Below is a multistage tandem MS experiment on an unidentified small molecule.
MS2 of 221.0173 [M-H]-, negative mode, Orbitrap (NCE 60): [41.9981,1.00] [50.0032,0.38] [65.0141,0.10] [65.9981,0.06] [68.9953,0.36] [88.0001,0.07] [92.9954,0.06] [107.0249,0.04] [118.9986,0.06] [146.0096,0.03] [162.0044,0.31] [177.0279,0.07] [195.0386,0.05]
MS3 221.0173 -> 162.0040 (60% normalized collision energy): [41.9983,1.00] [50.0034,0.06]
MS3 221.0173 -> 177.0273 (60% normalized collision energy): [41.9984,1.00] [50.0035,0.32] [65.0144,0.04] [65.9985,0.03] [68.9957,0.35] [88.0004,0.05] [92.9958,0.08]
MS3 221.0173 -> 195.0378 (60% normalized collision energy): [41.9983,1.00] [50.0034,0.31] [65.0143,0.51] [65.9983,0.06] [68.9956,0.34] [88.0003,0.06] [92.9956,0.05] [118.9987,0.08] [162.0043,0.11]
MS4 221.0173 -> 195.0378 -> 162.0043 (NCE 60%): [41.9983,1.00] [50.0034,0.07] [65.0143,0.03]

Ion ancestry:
C7H4F3N2O3- -(C2H3O2)-> C5HF3N2O-
C7H4F3N2O3- -(CO2)-> C6H4F3N2O-
{"formula": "C7H5F3N2O3", "name": "2-METHOXY-4-(TRIFLUOROMETHYL)PYRIMIDINE-5-CARBOXYLIC ACID", "smiles": "COc1ncc(C(=O)O)c(C(F)(F)F)n1"}
